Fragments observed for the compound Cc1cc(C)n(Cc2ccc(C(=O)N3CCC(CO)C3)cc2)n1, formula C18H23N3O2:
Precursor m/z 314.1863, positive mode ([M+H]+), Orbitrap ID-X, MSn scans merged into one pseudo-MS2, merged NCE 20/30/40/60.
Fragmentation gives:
Abundant [over 30%]: 218.1178 / 91.0541 / 314.1866 / 190.1227 | Less abundant [5 to 30%]: 118.0412 / 187.0993 / 90.0463 / 200.1071 / 100.0756 / 213.1025 | Low abundance [up to 5%]: 118.0650 / 89.0385
